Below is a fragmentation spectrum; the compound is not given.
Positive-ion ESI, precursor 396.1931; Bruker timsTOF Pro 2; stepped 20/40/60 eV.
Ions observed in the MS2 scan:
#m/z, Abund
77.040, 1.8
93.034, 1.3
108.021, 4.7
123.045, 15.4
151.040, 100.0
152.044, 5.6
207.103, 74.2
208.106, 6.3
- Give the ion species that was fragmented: [M+H]+
- Molecular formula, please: C22H25N3O4
- Which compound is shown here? 3-methoxy-N-{[5-(2-methylphenyl)-1,2,4-oxadiazol-3-yl]methyl}-4-(2-methylpropoxy)benzamide
- Please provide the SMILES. COc1cc(C(=O)NCc2noc(-c3ccccc3C)n2)ccc1OCC(C)C
